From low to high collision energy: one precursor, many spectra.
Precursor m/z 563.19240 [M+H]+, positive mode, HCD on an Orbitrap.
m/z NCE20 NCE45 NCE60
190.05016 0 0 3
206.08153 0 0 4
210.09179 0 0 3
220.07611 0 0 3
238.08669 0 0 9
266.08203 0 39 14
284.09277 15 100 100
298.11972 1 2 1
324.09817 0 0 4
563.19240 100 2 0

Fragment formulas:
266.08203 C16H12NO3+
Elemental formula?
C32H26N4O6
Top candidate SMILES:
COc1cc2nccc(Oc3ccc(NC(=O)c4cc5c(n(-c6ccccc6)c4=O)CCCC5=O)nc3)c2cc1OC
